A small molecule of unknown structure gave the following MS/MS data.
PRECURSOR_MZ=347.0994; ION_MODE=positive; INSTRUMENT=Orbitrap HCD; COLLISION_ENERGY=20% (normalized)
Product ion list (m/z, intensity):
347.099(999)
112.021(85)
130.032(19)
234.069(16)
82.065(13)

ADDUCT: [M+H]+
PRECURSOR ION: C16H19N4OS2+
FRAGMENTS: 112.021 C5H6NS+
FORMULA: C16H18N4OS2
SMILES: Cc1nc(CN2CCC(c3nnc(-c4ccsc4)o3)CC2)cs1
